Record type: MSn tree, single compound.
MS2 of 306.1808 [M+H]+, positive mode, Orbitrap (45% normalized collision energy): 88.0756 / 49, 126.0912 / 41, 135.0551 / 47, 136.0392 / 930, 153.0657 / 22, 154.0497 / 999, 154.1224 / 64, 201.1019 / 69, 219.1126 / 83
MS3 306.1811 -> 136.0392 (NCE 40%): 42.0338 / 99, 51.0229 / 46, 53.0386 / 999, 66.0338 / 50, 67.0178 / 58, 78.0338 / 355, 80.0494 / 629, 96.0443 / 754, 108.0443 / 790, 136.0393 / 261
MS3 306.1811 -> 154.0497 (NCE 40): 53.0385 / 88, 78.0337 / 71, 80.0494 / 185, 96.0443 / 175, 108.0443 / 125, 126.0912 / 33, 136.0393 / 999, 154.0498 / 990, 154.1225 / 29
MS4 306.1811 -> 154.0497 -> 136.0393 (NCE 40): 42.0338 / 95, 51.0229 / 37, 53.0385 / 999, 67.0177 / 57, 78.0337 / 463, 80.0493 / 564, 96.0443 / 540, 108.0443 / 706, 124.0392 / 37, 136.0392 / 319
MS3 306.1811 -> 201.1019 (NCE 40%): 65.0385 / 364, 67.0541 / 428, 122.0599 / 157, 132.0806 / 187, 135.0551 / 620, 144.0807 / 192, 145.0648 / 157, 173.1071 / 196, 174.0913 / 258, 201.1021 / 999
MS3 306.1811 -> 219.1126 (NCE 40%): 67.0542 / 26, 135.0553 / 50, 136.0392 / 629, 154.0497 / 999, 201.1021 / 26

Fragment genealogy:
C16H24N3O3+ -(C9H18N2O)-> C7H6NO2+
C16H24N3O3+ -(C4H11NO2)-> C12H13N2O+
C16H24N3O3+ -(C4H9NO)-> C12H15N2O2+
Determine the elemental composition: C16H23N3O3
What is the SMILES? Cn1cccc(C(=O)NCC2(N3CCOCC3)CCC2)c1=O
